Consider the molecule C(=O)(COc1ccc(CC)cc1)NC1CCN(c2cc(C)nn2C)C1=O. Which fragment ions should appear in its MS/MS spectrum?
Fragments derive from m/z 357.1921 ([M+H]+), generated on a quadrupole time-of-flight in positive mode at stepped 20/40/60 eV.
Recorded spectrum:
95.0617:20[C5H7N2+] 124.0877:373[C6H10N3+] 136.0882:21[C7H10N3+] 138.0671:53[C6H8N3O+] 150.1033:70[C8H12N3+] 165.1143:24[C8H13N4+] 178.0981:39[C9H12N3O+] 193.1094:355[C9H13N4O+] 207.1247:37[C10H15N4O+] 236.1278:27[C13H18NO3+] 357.1941:999[C19H25N4O3+]
Collision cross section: 197.7
